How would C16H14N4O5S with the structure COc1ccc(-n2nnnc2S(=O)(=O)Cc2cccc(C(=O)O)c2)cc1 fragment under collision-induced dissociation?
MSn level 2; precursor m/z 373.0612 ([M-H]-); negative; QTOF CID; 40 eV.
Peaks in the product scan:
90.0468	24	C7H6-
132.0328	100
134.0371	26
147.0561	18
221.0725	2
Collision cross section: 184.0
